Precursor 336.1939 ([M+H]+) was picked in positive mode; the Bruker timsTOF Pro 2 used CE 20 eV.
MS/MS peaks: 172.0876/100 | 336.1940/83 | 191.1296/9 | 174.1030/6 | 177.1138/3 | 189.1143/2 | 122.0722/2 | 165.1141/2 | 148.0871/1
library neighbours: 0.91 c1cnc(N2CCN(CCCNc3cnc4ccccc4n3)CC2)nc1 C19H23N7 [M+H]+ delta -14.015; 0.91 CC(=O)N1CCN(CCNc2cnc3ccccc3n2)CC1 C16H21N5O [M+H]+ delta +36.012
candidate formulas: C15H30FN3S2 (+0.3 ppm), C18H21N7 (+2.3 ppm), C14H26F5NO2 (-5.2 ppm), C22H25NO2 (-5.7 ppm), C12H26ClN7O2 (+8.9 ppm); 27 CHNOPSFCl formulas within 10 ppm
formula: C18H21N7
groups: tertiary amine; benzene ring; piperazine; pyrimidine
smiles: c1cnc(N2CCN(CCNc3cnc4ccccc4n3)CC2)nc1
